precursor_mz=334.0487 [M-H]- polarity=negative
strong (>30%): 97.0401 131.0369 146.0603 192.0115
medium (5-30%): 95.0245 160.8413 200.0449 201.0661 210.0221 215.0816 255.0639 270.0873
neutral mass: 335.0576
candidate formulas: C12H10ClF4N5 (-0.3 ppm), C8H16Cl2FN5O4 (-1.1 ppm), C10H15ClN5O4P (+2.9 ppm), C9H17Cl2F2N5S (+3.0 ppm), C14H13N3O5S (-4.8 ppm); 47 CHNOPSFCl formulas within 5 ppm
formula: C14H13N3O5S
class: Benzothiazines
smiles: Cc1cc(NC(=O)C2=C(O)c3ccccc3S(=O)(=O)N2C)no1
name: isoxicam
instrument: Orbitrap ID-X
collision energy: NCE 30
